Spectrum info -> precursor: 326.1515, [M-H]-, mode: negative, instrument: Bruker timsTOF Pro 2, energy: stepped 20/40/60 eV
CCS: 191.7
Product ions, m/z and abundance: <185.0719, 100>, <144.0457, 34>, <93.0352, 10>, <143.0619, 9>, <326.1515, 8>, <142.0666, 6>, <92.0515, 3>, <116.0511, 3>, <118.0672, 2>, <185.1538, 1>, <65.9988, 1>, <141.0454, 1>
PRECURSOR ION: C18H20N3O3-
FORMULA: C18H21N3O3
RDBE: 10
SMILES: c1ccccc1Oc1cc(NC(=O)NC2CCC(O)CC2)ccn1
NAME: 1-(2-phenoxypyridin-4-yl)-3-[(1r,4r)-4-hydroxycyclohexyl]urea
